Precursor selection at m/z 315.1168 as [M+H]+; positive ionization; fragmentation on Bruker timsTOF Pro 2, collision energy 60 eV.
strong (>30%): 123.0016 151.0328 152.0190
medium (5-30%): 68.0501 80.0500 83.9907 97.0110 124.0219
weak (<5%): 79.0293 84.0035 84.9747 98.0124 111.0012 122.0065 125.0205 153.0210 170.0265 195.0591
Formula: C17H18N2O2S
Groups: amide; benzene ring; thiazole
Smiles: C1CN(C(=O)c2csc(C3CC3)n2)Cc2cc(C)ccc2O1
